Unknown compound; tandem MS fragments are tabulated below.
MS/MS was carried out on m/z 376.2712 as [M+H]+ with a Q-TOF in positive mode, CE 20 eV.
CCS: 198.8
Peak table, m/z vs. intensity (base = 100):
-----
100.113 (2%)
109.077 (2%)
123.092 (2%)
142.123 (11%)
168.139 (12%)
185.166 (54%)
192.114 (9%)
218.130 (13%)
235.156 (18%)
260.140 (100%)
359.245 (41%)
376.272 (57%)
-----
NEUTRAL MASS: 375.2634
PRECURSOR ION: C20H34N5O2+
FRAGMENTS: 359.245 C20H31N4O2+; 260.140 C14H18N3O2+; 235.156 C12H19N4O+; 218.130 C12H16N3O+; 192.114 C10H14N3O+; 185.166 C10H21N2O+; 168.139 C10H18NO+; 142.123 C8H16NO+
NEUTRAL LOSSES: H3N (ammonia) to 359.245
FORMULA: C20H33N5O2
RDBE: 7
GROUPS: amide; lactam; secondary amine; pyrazole
SMILES: C1CCCCN(C(=O)CC(C)NC2CCC(=O)NC2c2cnn(CC)c2)C1
